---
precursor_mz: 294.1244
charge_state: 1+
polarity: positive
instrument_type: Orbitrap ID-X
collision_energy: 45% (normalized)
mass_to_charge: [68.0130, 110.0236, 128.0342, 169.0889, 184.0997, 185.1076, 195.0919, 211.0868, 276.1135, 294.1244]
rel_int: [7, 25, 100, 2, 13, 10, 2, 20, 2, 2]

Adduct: [M+H]+. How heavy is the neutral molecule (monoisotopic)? 293.1164. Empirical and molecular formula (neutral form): C17H15N3O2. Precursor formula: C17H16N3O2+. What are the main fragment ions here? 211.0868 C13H11N2O+; 184.0997 C12H12N2+; 110.0236 C5H4NO2+. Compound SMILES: Cc1ocnc1C(=O)Nc1ccc(Cc2ccncc2)cc1.
